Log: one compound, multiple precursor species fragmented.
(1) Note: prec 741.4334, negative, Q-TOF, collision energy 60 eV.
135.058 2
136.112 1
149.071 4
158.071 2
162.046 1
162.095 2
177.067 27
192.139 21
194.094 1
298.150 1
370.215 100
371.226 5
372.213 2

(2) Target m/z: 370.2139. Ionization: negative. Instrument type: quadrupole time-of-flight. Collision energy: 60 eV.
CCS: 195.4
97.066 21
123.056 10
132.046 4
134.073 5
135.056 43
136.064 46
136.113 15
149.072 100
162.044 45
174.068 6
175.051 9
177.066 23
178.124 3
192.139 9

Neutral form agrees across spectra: 371.2203 from 741.4334 as [2M-H]-; 371.2212 from 370.2139 as [M-H]-.
1. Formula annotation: C21H29N3O3
2. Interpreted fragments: from the [2M-H]- precursor, 370.215 C21H28N3O3-, 192.139 C12H18NO-, 177.067 C9H9N2O2-, 149.071 C8H9N2O-
3. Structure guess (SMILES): c1(C)nc(C)[nH]c(=O)c1CCC(=O)N1CCCCCC1c1ccc(CC)o1
